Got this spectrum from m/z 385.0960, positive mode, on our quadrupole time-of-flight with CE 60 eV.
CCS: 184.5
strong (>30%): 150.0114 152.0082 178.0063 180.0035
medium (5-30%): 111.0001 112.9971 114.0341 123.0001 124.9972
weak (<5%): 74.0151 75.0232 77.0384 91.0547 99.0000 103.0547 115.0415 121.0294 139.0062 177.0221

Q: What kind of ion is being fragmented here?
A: [M+H]+
Q: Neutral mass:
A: 384.0877
Q: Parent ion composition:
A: C20H18ClN2O4+
Q: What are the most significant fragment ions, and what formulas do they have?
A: 178.0063 C9H5ClNO+; 150.0114 C8H5ClN+; 114.0341 C8H4N+; 111.0001 C6H4Cl+; 75.0232 C6H3+
Q: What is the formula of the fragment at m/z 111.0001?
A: C6H4Cl+
Q: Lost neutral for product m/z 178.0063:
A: C11H13NO3
Q: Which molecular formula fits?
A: C20H17ClN2O4
Q: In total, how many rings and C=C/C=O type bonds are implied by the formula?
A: 13
Q: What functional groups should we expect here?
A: amide; benzene ring; aryl chloride
Q: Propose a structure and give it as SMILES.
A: Cc1onc(-c2ccccc2Cl)c1C(=O)NCC1COc2ccccc2O1
